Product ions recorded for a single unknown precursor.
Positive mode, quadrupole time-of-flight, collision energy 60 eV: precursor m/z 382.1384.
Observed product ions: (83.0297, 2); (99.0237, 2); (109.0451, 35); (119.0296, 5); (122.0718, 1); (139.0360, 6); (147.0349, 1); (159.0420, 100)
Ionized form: [M+H]+
Empirical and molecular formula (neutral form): C18H18F3N3O3
Q: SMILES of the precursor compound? CCOC(=O)N1CCc2nn(Cc3cccc(C(F)(F)F)c3)c(=O)cc2C1
